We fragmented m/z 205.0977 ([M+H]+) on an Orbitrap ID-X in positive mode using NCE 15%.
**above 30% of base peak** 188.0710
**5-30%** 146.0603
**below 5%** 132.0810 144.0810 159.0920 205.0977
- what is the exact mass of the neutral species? 204.0899
- Precursor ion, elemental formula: C11H13N2O2+
- Exercise: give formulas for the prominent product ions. 188.0710 C11H10NO2+, 159.0920 C10H11N2+
- Fragment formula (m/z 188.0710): C11H10NO2+
- Annotated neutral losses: H3N (ammonia) to 188.0710; CH2O2 (formic acid (or H2O + CO)) to 159.0920
- Marker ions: 159.0920 = tryptophan immonium
- Predicted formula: C11H12N2O2
- How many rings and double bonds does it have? 7
- Likely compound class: Organoheterocyclic compounds > Indoles and derivatives > Indolyl carboxylic acids and derivatives
- Substructure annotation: carboxylic acid, primary amine, benzene ring, indole
- Inferred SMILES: NC(Cc1c[nH]c2ccccc12)C(=O)O
- Which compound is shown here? tryptophan
